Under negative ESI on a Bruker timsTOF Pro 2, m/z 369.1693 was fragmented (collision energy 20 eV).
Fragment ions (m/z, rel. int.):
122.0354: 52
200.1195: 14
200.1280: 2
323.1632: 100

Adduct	[M+HCOO]-
Neutral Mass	324.1699
Formula	C17H20N6O
Neutral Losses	CH2O2 (formic acid from the adduct) to 323.1632
Name	4-(2-cyanophenyl)-N-[(1H-pyrazol-3-yl)methyl]-1,4-diazepane-1-carboxamide
Smiles	c1cccc(N2CCCN(C(=O)NCc3cc[nH]n3)CC2)c1C#N
